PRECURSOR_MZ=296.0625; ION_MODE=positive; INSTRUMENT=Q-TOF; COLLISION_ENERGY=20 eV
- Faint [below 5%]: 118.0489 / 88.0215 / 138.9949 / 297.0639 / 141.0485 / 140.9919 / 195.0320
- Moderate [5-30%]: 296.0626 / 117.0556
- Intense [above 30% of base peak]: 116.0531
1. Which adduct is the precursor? [M+H]+
2. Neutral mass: 295.0546
3. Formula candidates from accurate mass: C9H17Cl2F2NO3 (-0.4 ppm), C10H15ClFN3O2S (-1.8 ppm), C13H14ClN3OS (+2.1 ppm), C14H9N5OS (+8.3 ppm), C10H9F4N3O3 (-9.4 ppm); 53 CHNOPSFCl formulas within 10 ppm
4. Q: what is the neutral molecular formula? C13H14ClN3OS
5. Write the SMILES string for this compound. Clc1ccc(-c2nc(CN3CCSCC3)no2)cc1
6. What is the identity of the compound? 4-{[5-(4-chlorophenyl)-1,2,4-oxadiazol-3-yl]methyl}thiomorpholine
